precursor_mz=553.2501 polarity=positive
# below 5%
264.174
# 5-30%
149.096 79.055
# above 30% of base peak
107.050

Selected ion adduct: [2M+H]+. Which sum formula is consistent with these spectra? C13H16N4O3. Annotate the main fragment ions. 149.096 C10H13O+, 107.050 C7H7O+, 79.055 C6H7+. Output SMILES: CC(C)Oc1ccccc1CNC(=O)c1nc(=O)[nH][nH]1. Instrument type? Bruker timsTOF Pro 2. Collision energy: 60 eV. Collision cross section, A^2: 247.7.
